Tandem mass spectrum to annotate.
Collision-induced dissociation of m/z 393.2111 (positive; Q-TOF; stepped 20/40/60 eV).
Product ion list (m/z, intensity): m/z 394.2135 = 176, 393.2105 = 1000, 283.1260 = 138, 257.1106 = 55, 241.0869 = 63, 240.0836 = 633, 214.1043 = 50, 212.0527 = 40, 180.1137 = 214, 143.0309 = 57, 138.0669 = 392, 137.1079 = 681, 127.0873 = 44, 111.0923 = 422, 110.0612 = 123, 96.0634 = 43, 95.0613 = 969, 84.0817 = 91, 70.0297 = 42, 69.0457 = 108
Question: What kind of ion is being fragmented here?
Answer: [M+H]+
Question: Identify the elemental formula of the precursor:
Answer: C20H27F2N4O2+
Question: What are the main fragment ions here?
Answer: 283.1260 C14H17F2N2O2+; 240.0836 C12H12F2NO2+; 180.1137 C9H14N3O+; 137.1079 C8H13N2+; 111.0923 C6H11N2+
Question: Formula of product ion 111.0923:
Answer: C6H11N2+
Question: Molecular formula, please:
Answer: C20H26F2N4O2
Question: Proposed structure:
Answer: Fc1ccc(OC2CCN(C(=O)NC(C)c3cnn(C(C)C)c3)CC2)c(F)c1
